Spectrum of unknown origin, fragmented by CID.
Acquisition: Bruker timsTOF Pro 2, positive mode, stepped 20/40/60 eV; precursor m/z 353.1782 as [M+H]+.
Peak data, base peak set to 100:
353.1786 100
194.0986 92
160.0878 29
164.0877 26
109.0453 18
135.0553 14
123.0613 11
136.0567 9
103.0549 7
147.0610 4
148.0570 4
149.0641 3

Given [M+H]+, one obtains M = 353.1782 - 1.0073 = 352.1709 Da.
Of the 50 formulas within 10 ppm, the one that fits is C20H21FN4O (+2.8 ppm, RDBE 12).
So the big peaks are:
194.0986 C11H13FNO+, loss of C9H9N3
164.0877 C10H11FN+, loss of C10H11N3O
136.0567 C8H7FN+, loss of C12H15N3O
123.0613 C8H8F+, loss of C12H14N4O
109.0453 C7H6F+, loss of C13H16N4O; fluorobenzyl
Cleaved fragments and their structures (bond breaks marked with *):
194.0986 *CN1CCOC(c2ccc(F)cc2)C1
123.0613 *CC(*)c1ccc(F)cc1
109.0453 *C(*)c1ccc(F)cc1
Pretty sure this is Cn1c(CN2CCOC(c3ccc(F)cc3)C2)nnc1-c1ccccc1 - formula checks out as C20H21FN4O.
